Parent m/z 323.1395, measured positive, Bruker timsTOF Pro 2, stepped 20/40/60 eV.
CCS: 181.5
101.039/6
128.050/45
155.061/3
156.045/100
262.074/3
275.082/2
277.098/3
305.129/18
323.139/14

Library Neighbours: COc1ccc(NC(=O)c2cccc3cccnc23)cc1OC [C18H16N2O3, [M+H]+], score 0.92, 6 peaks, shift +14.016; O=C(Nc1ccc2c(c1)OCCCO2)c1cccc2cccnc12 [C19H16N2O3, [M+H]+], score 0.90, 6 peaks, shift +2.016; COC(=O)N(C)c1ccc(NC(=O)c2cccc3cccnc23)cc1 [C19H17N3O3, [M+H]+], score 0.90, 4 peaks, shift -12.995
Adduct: [M+H]+
Neutral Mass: 322.1317
Candidate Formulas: C10H20FN6O3P (+1.1 ppm), C19H18N2O3 (+1.5 ppm), C13H20F2N2O5 (-5.6 ppm), C8H20F2N4O7 (+6.9 ppm); 48 CHNOPSFCl formulas within 10 ppm
Formula: C19H18N2O3
Fragments: 305.129 C19H17N2O2+, 156.045 C10H6NO+, 128.050 C9H6N+
Name: N-(4-ethoxy-3-methoxyphenyl)quinoline-8-carboxamide
Smiles: CCOc1ccc(NC(=O)c2cccc3cccnc23)cc1OC
